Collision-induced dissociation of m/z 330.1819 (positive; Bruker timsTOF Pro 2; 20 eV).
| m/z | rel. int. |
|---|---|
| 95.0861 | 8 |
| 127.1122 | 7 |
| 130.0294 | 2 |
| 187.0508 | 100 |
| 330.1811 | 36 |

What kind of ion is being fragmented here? [M+H]+. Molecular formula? C18H23N3O3. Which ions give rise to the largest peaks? 187.0508 C10H7N2O2+; 127.1122 C8H15O+; 95.0861 C7H11+. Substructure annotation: amide, methoxy, benzene ring. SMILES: COC1(C)CC(NC(=O)c2ccccc2-c2nc(C)no2)C1(C)C.
